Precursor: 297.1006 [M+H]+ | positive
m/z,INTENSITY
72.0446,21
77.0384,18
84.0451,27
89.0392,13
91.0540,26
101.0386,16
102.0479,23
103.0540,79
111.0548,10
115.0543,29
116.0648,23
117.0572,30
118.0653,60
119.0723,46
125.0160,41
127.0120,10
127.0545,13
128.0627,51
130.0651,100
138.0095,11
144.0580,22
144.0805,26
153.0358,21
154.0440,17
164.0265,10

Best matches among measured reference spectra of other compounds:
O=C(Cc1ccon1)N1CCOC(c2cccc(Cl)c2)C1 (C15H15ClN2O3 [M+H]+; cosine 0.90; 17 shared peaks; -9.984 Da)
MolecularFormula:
C14H17ClN2O3
Functional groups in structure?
amide, alcohol, secondary amine, benzene ring, morpholine, aryl chloride
Elucidated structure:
O=C(N1CCOC(c2cccc(Cl)c2)C1)C1(O)CNC1
MS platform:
Bruker timsTOF Pro 2
Collision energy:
60 eV
Collision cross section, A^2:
138.3
